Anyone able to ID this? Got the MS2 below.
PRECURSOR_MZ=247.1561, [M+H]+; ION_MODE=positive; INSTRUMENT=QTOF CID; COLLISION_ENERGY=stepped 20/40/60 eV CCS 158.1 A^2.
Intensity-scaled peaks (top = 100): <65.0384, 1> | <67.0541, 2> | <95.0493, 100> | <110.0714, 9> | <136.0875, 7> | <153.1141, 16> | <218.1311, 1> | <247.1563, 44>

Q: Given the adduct [M+H]+, what is the neutral mass? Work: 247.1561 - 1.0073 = 246.1488 Da.
10 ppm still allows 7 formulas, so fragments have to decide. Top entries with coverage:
C10H19FN4O2 -1.5 ppm, 100%
C13H18N4O +3.1 ppm, 100%
C11H23N2O2P -3.6 ppm, 100%
Parsimony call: C13H18N4O (+3.1 ppm, RDBE 7) beats C10H19FN4O2, which covers the fragments equally but needs more heteroatom kinds.
Candidate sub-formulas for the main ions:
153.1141 C7H13N4+, loss of C6H6O
136.0875 C7H10N3+, loss of C6H9NO
110.0714 C5H8N3+, loss of C8H11NO
95.0493 C6H7O+, loss of C7H12N4
Which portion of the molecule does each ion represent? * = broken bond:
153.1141 *NC1CCc2nc(C)nn2C1
136.0875 *C1CCc2nc(C)nn2C1
95.0493 *Cc1ccc(C)o1
Spectrum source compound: Cc1nc2n(n1)CC(NCc1ccc(C)o1)CC2, C13H18N4O.
